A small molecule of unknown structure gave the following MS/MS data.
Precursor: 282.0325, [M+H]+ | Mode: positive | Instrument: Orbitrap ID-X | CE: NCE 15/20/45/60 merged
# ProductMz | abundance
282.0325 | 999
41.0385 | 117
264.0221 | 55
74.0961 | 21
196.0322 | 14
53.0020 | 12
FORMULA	C13H9ClFNO3
SMILES	O=C(O)c1cn(C2CC2)c2cc(Cl)c(F)cc2c1=O
